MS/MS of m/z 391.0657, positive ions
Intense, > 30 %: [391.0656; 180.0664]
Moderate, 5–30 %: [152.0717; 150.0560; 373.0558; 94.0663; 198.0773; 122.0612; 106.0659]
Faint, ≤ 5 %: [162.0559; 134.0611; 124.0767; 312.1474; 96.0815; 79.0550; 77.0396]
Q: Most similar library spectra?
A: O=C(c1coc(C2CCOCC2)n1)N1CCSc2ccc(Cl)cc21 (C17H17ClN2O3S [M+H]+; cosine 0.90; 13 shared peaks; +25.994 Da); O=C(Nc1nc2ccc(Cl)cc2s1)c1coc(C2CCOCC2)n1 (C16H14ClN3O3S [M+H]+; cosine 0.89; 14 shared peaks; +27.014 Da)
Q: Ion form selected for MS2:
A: [M+H]+
Q: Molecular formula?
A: C18H19BrN2O3
Q: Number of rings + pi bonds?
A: 10
Q: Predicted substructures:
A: amide, benzene ring, aryl bromide
Q: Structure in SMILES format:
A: O=C(Nc1cc2c(cc1Br)CCC2)c1coc(C2CCOCC2)n1
Q: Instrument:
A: Bruker timsTOF Pro 2
Q: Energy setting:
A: 20/40/60 eV combined
Q: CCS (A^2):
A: 187.6
